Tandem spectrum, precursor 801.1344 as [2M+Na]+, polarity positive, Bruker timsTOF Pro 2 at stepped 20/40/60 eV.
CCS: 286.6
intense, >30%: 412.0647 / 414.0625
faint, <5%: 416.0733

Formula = C18H20BrN3O2
